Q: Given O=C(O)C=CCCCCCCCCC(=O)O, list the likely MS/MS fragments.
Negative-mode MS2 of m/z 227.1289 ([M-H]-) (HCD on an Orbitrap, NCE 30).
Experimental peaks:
Mid [5-30%]: 165.1280. High [above 30% of base peak]: 183.1384.
